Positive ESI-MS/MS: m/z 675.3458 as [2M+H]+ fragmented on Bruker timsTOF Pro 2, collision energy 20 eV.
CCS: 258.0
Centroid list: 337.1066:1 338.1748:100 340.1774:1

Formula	C21H23NO3
Fragments	338.1748 C21H24NO3+
